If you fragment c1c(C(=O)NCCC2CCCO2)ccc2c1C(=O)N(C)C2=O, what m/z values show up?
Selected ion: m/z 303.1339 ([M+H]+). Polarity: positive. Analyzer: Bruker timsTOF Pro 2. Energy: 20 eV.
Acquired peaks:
{"peak_mz": [79.0550, 81.0702, 99.0814, 188.0348, 201.0665, 205.0619, 217.0613, 273.1243, 285.1248, 303.1351], "abundance": [5, 39, 3, 100, 5, 66, 19, 3, 24, 61], "ion": ["C6H7+", "C6H9+", "C6H11O+", "C10H6NO3+", "C11H9N2O2+", "C10H9N2O3+", "C11H9N2O3+", "C15H17N2O3+", "C16H17N2O3+", "C16H19N2O4+"]}
CCS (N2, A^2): 174.4
